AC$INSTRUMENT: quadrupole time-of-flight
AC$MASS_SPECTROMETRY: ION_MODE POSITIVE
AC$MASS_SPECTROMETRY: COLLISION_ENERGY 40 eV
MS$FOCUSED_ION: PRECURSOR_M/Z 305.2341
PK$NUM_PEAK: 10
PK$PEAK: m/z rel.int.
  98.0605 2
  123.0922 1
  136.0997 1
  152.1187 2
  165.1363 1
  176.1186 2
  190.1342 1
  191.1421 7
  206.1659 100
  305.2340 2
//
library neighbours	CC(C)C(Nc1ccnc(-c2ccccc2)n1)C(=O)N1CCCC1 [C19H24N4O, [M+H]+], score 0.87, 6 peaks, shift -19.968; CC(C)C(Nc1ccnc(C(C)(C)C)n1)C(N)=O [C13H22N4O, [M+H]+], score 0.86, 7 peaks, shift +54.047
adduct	[M+H]+
formula	C17H28N4O
precursor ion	C17H29N4O+
smiles	CC(C)C(Nc1ccnc(C(C)(C)C)n1)C(=O)N1CCCC1
name	(2S)-2-[(2-tert-butylpyrimidin-4-yl)amino]-3-methyl-1-(pyrrolidin-1-yl)butan-1-one
